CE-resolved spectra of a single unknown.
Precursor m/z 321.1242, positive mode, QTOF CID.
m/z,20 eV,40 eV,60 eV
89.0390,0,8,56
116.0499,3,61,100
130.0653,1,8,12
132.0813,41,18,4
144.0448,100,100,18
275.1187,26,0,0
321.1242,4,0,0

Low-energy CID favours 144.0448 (C9H6NO+), whereas high-energy CID favours 116.0499 (C8H6N+).
1. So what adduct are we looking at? [M+H]+
2. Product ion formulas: 275.1187 C18H15N2O+; 144.0448 C9H6NO+; 132.0813 C9H10N+; 130.0653 C9H8N+; 116.0499 C8H6N+; 89.0390 C7H5+
3. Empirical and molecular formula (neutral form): C19H16N2O3
4. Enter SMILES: N#CCc1cccc(C(=O)N2Cc3ccccc3CC2C(=O)O)c1
